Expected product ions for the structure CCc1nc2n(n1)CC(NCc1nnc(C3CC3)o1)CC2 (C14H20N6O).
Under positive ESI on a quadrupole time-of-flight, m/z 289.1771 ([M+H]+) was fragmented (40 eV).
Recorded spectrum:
mz | relative abundance %
---: | ---:
68.0496 | 5
82.0653 | 4
83.0605 | 7
95.0605 | 5
98.0714 | 5
111.0557 | 38
112.0864 | 3
124.0871 | 16
136.0875 | 4
138.1034 | 3
148.0873 | 7
150.1031 | 100
152.1156 | 5
177.1135 | 3
179.1295 | 61
